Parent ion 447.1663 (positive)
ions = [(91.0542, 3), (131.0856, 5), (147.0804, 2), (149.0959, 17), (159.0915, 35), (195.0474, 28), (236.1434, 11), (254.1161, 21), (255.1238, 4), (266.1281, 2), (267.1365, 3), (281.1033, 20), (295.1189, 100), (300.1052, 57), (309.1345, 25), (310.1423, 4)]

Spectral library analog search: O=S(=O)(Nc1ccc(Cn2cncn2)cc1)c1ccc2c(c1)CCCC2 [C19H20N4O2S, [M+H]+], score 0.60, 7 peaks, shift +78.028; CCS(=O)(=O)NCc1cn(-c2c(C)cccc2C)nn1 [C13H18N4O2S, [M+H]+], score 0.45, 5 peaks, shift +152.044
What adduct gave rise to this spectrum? [M+H]+
exact_mass_neutral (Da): 446.1590
Candidate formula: C24H22N4O5
Peak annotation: 309.1345 C17H17N4O2+, 295.1189 C16H15N4O2+, 281.1033 C15H13N4O2+, 255.1238 C14H15N4O+
Tentative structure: O(C)c1ccc2nc(-c3ccc(C)c(NC(=O)C(C)Oc4ccc5c(c4)OCO5)c3)cn2n1
Instrument: Orbitrap ID-X
Collision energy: NCE 45
